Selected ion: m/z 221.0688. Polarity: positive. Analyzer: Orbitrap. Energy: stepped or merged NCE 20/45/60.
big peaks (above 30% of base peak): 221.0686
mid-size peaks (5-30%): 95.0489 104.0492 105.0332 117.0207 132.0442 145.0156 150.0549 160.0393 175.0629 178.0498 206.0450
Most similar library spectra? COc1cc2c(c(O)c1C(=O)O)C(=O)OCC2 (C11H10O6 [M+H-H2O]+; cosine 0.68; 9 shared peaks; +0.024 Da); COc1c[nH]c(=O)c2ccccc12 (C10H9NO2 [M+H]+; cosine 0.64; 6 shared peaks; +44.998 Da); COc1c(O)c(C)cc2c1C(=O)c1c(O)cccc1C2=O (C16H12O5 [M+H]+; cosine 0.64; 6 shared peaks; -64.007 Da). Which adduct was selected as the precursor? [M]+. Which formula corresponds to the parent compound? C11H11NO4. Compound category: Organoheterocyclic compounds / Indoles and derivatives. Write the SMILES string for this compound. O=C(O)c1cc2cc(OC)c(OC)cc2[nH]1.
